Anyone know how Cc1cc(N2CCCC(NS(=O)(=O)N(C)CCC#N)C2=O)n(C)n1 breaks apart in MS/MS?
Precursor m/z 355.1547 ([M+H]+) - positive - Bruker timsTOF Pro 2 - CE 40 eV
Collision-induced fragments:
30-100%: m/z 112.088 [C5H10N3+] 124.088 [C6H10N3+] 179.130 [C9H15N4+] 207.125 [C10H15N4O+] 243.092 [C9H15N4O2S+] 271.086 [C10H15N4O3S+]
5-30%: m/z 70.066 [C4H8N+] 113.072 [C5H9N2O+] 138.067 [C6H8N3O+] 162.103 [C9H12N3+] 164.118 [C9H14N3+] 273.084
CCS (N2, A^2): 178.6
